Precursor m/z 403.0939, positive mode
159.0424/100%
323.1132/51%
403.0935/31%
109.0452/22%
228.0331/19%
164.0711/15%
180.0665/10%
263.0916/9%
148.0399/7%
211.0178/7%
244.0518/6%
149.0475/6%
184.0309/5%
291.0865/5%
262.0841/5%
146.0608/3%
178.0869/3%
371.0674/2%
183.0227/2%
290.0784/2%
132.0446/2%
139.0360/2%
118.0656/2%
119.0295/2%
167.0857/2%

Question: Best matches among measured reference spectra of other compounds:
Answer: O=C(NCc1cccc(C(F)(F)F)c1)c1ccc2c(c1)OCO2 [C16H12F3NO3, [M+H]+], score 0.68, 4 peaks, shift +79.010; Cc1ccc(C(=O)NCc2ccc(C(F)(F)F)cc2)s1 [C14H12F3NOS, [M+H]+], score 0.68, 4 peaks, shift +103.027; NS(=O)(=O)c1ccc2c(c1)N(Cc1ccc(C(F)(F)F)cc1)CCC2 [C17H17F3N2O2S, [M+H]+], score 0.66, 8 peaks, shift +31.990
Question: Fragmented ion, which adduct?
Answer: [M+H]+
Question: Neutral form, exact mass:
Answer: 402.0861
Question: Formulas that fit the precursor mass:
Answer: C25H13F3O2 (-0.4 ppm), C17H17F3N2O4S (+1.3 ppm), C14H24ClO9P (+4.9 ppm), C9H22ClF3N6O2S2 (-5.0 ppm), C12H16Cl2N10O2 (+7.8 ppm); 224 CHNOPSFCl formulas within 10 ppm
Question: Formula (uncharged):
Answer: C17H17F3N2O4S
Question: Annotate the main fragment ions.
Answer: 262.0841 C15H11F3N+; 228.0331 C9H10NO4S+; 164.0711 C9H10NO2+; 159.0424 C8H6F3+; 109.0452 C7H6F+
Question: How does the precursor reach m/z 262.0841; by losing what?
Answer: C2H7NO4S
Question: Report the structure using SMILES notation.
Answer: COC(=O)c1cc(S(N)(=O)=O)ccc1N(C)Cc1ccccc1C(F)(F)F
Question: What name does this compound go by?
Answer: methyl 2-[methyl({[2-(trifluoromethyl)phenyl]methyl})amino]-5-sulfamoylbenzoate
Question: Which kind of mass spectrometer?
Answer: Bruker timsTOF Pro 2
Question: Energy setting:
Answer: 20/40/60 eV combined
Question: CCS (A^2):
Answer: 184.5
